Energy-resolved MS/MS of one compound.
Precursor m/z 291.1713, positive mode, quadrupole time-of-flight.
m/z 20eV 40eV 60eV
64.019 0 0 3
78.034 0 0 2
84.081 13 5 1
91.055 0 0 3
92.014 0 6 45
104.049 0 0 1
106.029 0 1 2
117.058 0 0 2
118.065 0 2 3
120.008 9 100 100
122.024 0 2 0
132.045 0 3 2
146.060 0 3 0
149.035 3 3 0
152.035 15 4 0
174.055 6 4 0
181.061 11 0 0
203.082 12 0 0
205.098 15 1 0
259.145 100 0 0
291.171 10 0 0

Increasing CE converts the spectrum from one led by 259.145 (C15H19N2O2+) to one led by 120.008 (C6H2NO2+).
ADDUCT	[M+H]+
FRAGMENTS	259.145 C15H19N2O2+, 205.098 C11H13N2O2+, 203.082 C11H11N2O2+, 181.061 C8H9N2O3+, 152.035 C7H6NO3+, 120.008 C6H2NO2+, 92.014 C5H2NO+, 84.081 C5H10N+
FORMULA	C16H22N2O3
SMILES	O(C)C(=O)c1ccc(C(=O)N(CCC2CC2)CC2CC2)[nH]1
